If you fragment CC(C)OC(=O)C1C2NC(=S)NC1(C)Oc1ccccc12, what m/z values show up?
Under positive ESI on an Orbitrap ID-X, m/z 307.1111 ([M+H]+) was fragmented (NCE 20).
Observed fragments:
30-100% | 189.054 231.101 279.104 307.111
5-30% | 145.064 188.070 213.069 265.064
0-5% | 171.022 187.111
